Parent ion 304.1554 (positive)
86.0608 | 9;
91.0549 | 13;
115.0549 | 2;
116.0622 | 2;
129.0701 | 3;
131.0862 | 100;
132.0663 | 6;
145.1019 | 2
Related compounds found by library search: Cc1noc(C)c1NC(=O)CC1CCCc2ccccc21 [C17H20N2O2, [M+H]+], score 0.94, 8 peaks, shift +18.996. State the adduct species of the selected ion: [M+H]+. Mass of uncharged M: 303.1471. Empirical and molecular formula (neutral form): C17H21NO4. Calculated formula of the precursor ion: C17H22NO4+. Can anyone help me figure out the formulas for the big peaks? 132.0663 C5H10NO3+; 131.0862 C10H11+; 129.0701 C10H9+; 91.0549 C7H7+; 86.0608 C4H8NO+. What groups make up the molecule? carboxylic acid, amide, benzene ring, morpholine. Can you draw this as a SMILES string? O=C(O)C1CN(C(=O)CC2CCCc3ccccc32)CCO1. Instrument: Bruker timsTOF Pro 2. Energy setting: 40 eV.
